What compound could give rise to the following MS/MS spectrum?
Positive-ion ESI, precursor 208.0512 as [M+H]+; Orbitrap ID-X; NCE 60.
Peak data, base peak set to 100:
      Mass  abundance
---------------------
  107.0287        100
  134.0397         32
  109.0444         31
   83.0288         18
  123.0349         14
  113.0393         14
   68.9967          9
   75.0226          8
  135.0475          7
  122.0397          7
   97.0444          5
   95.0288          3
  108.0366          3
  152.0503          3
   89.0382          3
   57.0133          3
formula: C9H6FN3O2
groups: carboxylic acid; benzene ring; aryl fluoride
smiles: c1cc(F)ccc1-n1cc(C(=O)O)nn1
name: 1-(4-fluorophenyl)-1H-1,2,3-triazole-4-carboxylic acid
